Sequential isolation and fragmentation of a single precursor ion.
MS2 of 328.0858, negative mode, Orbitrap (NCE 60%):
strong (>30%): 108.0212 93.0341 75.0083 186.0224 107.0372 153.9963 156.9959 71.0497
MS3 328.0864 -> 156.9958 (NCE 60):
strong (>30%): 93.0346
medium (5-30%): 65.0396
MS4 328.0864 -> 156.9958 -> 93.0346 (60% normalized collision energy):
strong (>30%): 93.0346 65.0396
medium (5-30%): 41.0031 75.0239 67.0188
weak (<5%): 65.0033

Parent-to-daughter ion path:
C14H18NO6S- -(C8H13NO3)-> C6H5O3S- -(O2S)-> C6H5O-
Adduct	[M-H]-
Formula	C14H19NO6S
Smiles	COc1ccccc1S(=O)(=O)N1CCC(OCC(=O)O)CC1
